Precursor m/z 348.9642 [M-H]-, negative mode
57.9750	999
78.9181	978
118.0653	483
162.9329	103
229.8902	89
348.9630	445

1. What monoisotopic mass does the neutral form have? 349.9725
2. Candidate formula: C14H11BrN2O2S
3. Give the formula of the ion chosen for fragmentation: C14H10BrN2O2S-
4. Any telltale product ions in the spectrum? 78.9181 = bromide
5. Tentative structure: O=C(NC(=S)N1CCc2ccccc21)c1ccc(Br)o1
6. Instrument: Orbitrap ID-X
7. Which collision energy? NCE 20
